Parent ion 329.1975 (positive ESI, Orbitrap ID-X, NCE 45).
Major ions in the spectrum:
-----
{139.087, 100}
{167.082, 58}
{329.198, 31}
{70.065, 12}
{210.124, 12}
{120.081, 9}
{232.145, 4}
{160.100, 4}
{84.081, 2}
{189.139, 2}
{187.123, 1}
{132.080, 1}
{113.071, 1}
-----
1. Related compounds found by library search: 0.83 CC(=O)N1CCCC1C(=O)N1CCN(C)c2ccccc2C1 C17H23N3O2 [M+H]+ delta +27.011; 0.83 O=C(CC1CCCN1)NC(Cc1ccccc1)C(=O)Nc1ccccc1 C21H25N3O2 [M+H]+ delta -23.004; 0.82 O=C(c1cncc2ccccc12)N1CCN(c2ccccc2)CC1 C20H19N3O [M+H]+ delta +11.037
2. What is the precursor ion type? [M+H]+
3. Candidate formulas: C18H24N4O2 (+0.9 ppm), C13H27F3N4S (-1.9 ppm), C10H28N6O4S (+2.9 ppm); 16 CHNOPSFCl formulas within 5 ppm
4. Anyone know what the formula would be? C18H24N4O2
5. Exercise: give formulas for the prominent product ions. 232.145 C13H18N3O+, 210.124 C10H16N3O2+, 167.082 C8H11N2O2+, 160.100 C10H12N2+, 139.087 C7H11N2O+, 120.081 C8H10N+, 70.065 C4H8N+
6. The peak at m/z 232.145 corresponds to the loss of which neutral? C5H7NO
7. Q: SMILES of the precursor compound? O=C1C2CCCN2C(=O)N1CCN1CCN(c2ccccc2)CC1
8. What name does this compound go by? 2-[2-(4-phenyl-1-piperazinyl)ethyl]tetrahydro-1H-pyrrolo[1,2-c]imidazole-1,3(2H)-dione
